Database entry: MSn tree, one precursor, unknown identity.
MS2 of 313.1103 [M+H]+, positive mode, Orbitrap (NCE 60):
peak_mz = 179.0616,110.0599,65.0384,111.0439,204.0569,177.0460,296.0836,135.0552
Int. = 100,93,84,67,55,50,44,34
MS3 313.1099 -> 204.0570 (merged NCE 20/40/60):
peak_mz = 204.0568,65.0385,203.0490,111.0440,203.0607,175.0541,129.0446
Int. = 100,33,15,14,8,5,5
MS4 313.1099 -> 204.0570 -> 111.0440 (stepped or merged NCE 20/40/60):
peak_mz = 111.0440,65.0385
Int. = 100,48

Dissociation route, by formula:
C16H14FN4O2+ -(C6H7NO)-> C10H7FN3O+
From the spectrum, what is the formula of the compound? C16H13FN4O2
Any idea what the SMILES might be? Oc1cccc(Nc2ncc(F)c(Nc3cccc(O)c3)n2)c1
